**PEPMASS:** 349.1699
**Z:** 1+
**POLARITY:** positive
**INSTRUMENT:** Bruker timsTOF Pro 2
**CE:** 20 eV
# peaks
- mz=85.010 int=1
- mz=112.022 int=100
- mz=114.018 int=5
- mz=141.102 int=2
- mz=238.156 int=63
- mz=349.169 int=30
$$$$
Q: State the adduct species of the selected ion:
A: [M+H]+
Q: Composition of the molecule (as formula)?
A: C17H24N4O2S
Q: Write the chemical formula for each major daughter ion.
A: 238.156 C12H20N3O2+; 112.022 C5H6NS+
Q: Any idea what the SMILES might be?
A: Cc1ncsc1CN(C)CC1CCN(C(=O)c2c(C)noc2C)C1
